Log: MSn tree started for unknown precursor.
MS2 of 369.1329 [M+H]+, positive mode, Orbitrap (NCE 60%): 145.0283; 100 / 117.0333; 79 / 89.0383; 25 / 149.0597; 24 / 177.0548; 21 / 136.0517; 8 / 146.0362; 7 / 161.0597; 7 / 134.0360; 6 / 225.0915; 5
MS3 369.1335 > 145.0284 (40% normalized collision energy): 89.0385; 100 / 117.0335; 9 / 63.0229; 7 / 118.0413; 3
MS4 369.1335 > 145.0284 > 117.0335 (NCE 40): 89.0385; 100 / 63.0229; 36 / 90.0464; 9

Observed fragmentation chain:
C21H21O6+ -(C12H16O4)-> C9H5O2+ -(CO)-> C8H5O+
1. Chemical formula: C21H20O6
2. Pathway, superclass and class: Shikimates and Phenylpropanoids > Diarylheptanoids
3. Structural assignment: COc1cc(C=CC(=O)C=C(O)C=Cc2ccc(O)c(OC)c2)ccc1O
4. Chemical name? (1E,4Z,6E)-5-hydroxy-1,7-bis(4-hydroxy-3-methoxyphenyl)hepta-1,4,6-trien-3-one
